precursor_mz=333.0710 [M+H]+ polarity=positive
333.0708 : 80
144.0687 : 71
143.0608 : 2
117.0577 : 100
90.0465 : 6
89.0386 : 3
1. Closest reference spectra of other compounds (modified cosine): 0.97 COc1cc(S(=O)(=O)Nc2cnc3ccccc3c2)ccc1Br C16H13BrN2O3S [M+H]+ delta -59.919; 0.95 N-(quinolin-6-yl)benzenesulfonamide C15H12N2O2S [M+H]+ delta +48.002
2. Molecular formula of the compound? C16H13FN2O3S
3. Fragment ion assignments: 144.0687 C9H8N2+; 90.0465 C7H6+; 89.0386 C7H5+
4. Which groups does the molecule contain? methoxy, sulfonamide, benzene ring, pyridine, aryl fluoride
5. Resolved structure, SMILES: COc1cc(S(=O)(=O)Nc2cnc3ccccc3c2)ccc1F
6. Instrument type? Bruker timsTOF Pro 2
7. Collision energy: stepped 20/40/60 eV
8. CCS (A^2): 176.4
